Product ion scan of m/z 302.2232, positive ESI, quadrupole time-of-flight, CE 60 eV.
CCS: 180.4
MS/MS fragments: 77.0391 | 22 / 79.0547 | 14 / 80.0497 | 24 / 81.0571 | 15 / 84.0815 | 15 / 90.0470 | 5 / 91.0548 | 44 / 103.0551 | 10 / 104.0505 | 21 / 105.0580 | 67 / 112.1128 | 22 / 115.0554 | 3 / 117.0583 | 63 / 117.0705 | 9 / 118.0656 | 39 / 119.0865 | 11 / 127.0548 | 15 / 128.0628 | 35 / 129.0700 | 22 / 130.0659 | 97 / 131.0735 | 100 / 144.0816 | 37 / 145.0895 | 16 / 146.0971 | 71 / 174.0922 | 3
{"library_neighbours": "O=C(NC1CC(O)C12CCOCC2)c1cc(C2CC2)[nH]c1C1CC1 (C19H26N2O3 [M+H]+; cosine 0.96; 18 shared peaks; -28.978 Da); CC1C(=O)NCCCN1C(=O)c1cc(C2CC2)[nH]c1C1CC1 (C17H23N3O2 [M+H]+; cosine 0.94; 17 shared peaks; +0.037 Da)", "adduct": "[M+H]+", "formula": "C18H27N3O", "precursor_ion": "C18H28N3O+", "fragments": "146.0971 C10H12N+, 144.0816 C10H10N+, 131.0735 C9H9N+, 130.0659 C9H8N+, 118.0656 C8H8N+, 117.0583 C8H7N+, 105.0580 C7H7N+, 91.0548 C7H7+", "rdbe": "7", "groups": "amide, tertiary amine, piperidine", "smiles": "c1(C2CC2)[nH]c(C2CC2)cc1C(=O)NC1CCCN(CC)C1"}
